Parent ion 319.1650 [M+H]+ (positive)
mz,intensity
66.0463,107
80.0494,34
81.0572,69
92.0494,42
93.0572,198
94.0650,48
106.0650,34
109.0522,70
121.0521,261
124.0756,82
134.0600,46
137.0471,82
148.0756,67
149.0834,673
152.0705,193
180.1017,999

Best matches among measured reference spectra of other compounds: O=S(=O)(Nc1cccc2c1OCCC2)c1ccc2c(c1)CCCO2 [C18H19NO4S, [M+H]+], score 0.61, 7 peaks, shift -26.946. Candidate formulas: C17H22N2O4 (-0.7 ppm), C9H24ClFN6O3 (-1.6 ppm), C8H21F3N8S (+4.8 ppm); 20 CHNOPSFCl formulas within 5 ppm. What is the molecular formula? C17H22N2O4. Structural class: Benzenoids > Phenol ethers > Aminophenyl ethers. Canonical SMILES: c1(OCCCOc2ccc(N)cc2OC)ccc(N)cc1OC. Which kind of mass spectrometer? Orbitrap ID-X, MSn scans merged into one pseudo-MS2. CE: stepped or merged NCE 15/20/40/60.
